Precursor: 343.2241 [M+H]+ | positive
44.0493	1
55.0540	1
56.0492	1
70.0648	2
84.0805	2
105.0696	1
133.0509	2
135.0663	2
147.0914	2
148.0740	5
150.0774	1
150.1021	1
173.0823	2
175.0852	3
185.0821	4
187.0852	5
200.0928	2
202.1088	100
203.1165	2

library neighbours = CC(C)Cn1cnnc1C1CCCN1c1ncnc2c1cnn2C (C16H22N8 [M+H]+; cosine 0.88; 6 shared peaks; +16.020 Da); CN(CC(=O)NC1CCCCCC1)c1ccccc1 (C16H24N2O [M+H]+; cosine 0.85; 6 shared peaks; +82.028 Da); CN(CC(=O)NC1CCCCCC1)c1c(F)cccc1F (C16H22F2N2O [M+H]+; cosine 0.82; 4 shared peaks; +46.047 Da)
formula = C18H26N6O
fragments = 202.1088 C10H12N5+; 187.0852 C9H9N5+; 185.0821 C10H9N4+; 175.0852 C8H9N5+
rdbe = 9
smiles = Cn1cnc2c(N3CCCC3C(=O)NCC3CCCCC3)ncnc21
instrument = Orbitrap ID-X
collision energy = NCE 60
